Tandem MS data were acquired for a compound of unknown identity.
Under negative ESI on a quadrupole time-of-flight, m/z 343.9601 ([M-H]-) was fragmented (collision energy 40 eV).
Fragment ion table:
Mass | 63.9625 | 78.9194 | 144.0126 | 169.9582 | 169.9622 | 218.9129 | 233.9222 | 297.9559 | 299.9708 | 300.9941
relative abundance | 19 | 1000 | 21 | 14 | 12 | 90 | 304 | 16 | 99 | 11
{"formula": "C12H12BrNO4S", "smiles": "C(=O)(O)c1ccc(Br)cc1S(=O)(=O)NC1C=CCC1"}
